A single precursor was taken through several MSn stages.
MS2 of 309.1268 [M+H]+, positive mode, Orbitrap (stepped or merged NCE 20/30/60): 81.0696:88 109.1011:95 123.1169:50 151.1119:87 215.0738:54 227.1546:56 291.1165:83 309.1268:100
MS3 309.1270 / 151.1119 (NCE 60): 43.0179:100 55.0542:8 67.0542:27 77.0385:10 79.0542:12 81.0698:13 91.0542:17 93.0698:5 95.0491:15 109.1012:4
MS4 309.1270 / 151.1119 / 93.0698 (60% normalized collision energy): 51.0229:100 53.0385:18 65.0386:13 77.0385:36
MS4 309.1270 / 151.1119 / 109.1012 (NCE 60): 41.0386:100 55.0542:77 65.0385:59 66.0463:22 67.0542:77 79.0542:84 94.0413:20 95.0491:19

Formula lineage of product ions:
C15H21N2O3S+, minus C5H6N2O2S gives C10H15O+, minus C3H6O gives C7H9+
C15H21N2O3S+, minus C5H6N2O2S gives C10H15O+, minus C2H2O gives C8H13+
Formula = C15H20N2O3S
Smiles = CC1(C)C2CCC1(CS(=O)(=O)Nc1ccccn1)C(=O)C2
